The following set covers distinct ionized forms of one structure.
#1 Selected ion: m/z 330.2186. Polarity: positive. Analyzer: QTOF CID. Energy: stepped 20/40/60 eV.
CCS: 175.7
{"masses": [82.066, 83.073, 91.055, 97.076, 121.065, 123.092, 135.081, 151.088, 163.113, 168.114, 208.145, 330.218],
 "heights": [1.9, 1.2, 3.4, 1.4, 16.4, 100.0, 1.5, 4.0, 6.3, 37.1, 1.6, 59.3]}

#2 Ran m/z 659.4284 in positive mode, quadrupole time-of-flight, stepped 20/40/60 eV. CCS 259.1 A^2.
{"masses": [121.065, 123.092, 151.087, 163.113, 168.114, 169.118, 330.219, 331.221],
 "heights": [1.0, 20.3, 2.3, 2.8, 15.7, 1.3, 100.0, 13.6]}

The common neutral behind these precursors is 329.2113 from 330.2186 as [M+H]+, 329.2106 from 659.4284 as [2M+H]+.
Q: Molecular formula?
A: C19H27N3O2
Q: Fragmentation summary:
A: from the [2M+H]+ precursor, 330.219 C19H28N3O2+; 168.114 C8H14N3O+; 123.092 C7H11N2+
Q: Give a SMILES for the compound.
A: COc1cccc(CC(C)(C)NC(=O)C(C)c2c(C)n[nH]c2C)c1
